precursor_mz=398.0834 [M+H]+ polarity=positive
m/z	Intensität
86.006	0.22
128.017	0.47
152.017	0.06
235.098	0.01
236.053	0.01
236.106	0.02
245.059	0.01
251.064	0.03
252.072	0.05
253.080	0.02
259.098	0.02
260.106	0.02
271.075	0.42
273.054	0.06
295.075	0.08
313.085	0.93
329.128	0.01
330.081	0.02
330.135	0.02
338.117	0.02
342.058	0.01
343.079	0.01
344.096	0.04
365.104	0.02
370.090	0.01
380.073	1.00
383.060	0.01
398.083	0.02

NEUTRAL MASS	397.0764
FORMULA	C19H16ClN5OS
RDBE	14
CLASS	Amines
GROUPS	alcohol; aniline nitrogen; benzene ring; thiazole; pyrimidine; aryl chloride; alkyne
SMILES	C(#CC(C)(O)c1nccs1)c1ccc2c(c1)N(c1nc(N)ncc1Cl)CC2
INSTRUMENT	Orbitrap ID-X
COLLISION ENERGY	NCE 30%
